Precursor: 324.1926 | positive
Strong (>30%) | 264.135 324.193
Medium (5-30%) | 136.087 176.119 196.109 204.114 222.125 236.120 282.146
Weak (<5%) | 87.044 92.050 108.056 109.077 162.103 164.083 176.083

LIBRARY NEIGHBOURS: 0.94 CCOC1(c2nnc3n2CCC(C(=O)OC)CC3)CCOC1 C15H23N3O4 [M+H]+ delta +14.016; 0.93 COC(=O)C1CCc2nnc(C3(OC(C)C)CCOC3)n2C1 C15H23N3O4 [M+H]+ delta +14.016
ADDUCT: [M+H]+
FORMULA: C16H25N3O4
FRAGMENTS: 264.135 C13H18N3O3+, 196.109 C9H14N3O2+, 136.087 C7H10N3+
SMILES: COC(=O)C1CCc2nnc(C3(OC(C)C)CCOC3)n2CC1
NAME: methyl 3-[3-(propan-2-yloxy)oxolan-3-yl]-5H,6H,7H,8H,9H-[1,2,4]triazolo[4,3-a]azepine-7-carboxylate
INSTRUMENT: Bruker timsTOF Pro 2
COLLISION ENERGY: 20/40/60 eV combined
CCS: 174.6
